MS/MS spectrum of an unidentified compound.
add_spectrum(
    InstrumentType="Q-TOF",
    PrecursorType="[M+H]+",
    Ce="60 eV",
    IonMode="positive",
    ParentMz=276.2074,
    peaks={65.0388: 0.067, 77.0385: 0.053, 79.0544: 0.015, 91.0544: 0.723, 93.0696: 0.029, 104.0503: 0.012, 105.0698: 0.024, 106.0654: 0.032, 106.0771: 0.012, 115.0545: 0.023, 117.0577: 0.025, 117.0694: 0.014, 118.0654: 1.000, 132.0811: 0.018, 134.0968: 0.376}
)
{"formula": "C16H25N3O", "smiles": "CN(C)c1ccccc1CNC1(C(N)=O)CCCCC1"}
